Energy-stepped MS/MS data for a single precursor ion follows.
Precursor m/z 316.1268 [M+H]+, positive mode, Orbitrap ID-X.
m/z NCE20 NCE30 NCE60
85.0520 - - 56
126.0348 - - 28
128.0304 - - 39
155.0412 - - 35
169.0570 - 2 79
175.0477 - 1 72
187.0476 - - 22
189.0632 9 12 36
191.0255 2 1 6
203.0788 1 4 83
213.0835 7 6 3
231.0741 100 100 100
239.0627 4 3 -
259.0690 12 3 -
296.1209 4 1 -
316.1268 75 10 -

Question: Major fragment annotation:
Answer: 259.0690 C11H10F3N2O2+; 231.0741 C10H10F3N2O+; 203.0788 C9H10F3N2+; 189.0632 C8H8F3N2+; 187.0476 C8H6F3N2+; 175.0477 C7H6F3N2+; 169.0570 C8H7F2N2+; 155.0412 C7H5F2N2+
Question: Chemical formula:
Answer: C14H16F3N3O2
Question: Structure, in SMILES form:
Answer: O=C(NC1CC1)C1CN(c2ncccc2C(F)(F)F)CCO1
Question: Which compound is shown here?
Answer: N-cyclopropyl-4-[3-(trifluoromethyl)pyridin-2-yl]morpholine-2-carboxamide
